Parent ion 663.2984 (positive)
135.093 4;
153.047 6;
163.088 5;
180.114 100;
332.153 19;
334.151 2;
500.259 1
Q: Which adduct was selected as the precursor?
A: [2M+H]+
Q: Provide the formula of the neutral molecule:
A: C18H22ClN3O
Q: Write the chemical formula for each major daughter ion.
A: 153.047 C9H10Cl+
Q: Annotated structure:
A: CC(C)(NC(=O)Cc1n[nH]c2c1CCCC2)c1cccc(Cl)c1
Q: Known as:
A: N-[2-(3-chlorophenyl)propan-2-yl]-2-(4,5,6,7-tetrahydro-1H-indazol-3-yl)acetamide
Q: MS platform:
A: Bruker timsTOF Pro 2
Q: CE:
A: 40 eV
Q: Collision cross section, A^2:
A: 245.9
